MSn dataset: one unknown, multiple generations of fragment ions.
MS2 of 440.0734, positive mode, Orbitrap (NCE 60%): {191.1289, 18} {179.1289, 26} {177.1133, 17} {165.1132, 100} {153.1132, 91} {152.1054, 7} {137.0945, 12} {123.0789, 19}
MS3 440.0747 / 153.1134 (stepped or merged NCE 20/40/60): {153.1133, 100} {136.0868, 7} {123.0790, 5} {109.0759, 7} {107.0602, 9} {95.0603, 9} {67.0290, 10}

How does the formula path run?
C17H23BrN5O2S+, minus C10H10BrNO2S gives C7H13N4+
Ion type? [M+H]+. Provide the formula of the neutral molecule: C17H22BrN5O2S. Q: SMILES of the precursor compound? Cc1cc(N(C)C)nc(N2CCN(S(=O)(=O)c3ccc(Br)cc3)CC2)n1.
